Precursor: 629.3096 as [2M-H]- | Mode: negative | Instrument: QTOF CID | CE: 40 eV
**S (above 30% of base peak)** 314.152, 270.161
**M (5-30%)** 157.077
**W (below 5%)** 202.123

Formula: C17H21N3O3
Groups: carboxylic acid, amide, benzene ring, pyrazole
Smiles: c1cc(Cn2cccn2)ccc1C(=O)NC(C(=O)O)C(C)CC
